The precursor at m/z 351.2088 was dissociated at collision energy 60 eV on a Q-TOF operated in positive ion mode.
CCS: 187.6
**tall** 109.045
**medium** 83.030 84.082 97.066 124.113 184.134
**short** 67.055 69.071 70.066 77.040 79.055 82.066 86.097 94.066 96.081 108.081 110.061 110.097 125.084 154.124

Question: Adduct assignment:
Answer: [M+H]+
Question: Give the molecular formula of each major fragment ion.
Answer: 184.134 C10H18NO2+; 154.124 C9H16NO+; 125.084 C7H11NO+; 124.113 C8H14N+; 109.045 C7H6F+; 97.066 C6H9O+; 84.082 C5H10N+; 82.066 C5H8N+
Question: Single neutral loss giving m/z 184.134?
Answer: C9H10FNO
Question: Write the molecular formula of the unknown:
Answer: C19H27FN2O3
Question: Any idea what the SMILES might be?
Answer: CC1CN(CC(=O)N(C)Cc2ccc(F)cc2)CC2(CCOCC2)O1
